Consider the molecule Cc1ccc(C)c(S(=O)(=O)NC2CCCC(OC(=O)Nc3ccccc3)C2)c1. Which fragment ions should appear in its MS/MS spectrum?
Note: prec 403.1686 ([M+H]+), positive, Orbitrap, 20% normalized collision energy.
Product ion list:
186.0582 100
266.1209 63
81.0696 53
284.1317 32
169.0317 17
123.0802 5
138.0548 5
133.0757 3
